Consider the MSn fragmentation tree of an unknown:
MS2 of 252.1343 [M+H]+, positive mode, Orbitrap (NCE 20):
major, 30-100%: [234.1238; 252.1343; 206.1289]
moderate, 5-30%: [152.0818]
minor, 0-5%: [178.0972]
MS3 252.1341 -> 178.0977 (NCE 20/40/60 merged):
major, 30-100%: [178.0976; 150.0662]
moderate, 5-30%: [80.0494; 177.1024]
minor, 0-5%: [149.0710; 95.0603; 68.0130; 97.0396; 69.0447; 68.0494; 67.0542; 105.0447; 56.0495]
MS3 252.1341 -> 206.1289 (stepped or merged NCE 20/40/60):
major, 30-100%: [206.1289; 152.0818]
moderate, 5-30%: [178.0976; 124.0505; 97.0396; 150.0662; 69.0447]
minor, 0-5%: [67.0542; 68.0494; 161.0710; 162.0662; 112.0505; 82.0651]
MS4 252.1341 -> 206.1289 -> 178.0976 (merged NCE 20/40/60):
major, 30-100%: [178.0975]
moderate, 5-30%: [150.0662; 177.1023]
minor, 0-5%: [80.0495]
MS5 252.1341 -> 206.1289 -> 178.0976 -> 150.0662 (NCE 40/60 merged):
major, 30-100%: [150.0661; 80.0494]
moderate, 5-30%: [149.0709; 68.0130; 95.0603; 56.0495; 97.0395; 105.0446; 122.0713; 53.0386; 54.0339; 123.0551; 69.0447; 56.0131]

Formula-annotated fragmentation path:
C12H18N3O3+ -(C3H6O2)-> C9H12N3O+
C12H18N3O3+ -(CH2O2)-> C11H16N3O+ -(C2H4)-> C9H12N3O+ -(C2H4)-> C7H8N3O+
Formula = C12H17N3O3
Smiles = c1cn(CC)c(=O)c(N2CCC(C(=O)O)CC2)n1
